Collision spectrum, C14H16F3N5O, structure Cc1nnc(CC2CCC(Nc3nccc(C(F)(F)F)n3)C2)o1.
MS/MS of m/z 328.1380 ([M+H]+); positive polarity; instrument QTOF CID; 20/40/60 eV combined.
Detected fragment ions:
w (up to 5%): m/z 79.0552,81.0709,94.0407,117.0266
m (5 to 30%): m/z 67.0553,144.0375,164.0438,272.1013,286.1281
s (over 30%): m/z 99.0558,165.1030,328.1389
